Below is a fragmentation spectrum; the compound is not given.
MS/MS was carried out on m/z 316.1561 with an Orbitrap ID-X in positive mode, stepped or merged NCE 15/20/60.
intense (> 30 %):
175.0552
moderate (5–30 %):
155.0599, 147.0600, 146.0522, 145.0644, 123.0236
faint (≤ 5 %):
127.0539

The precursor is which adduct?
[M+H]+
Based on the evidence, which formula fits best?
C16H18FN5O
Annotated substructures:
benzene ring; furan; aryl fluoride
Deduced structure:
CCCCn1nnnc1NCc1ccc(-c2ccc(F)cc2)o1
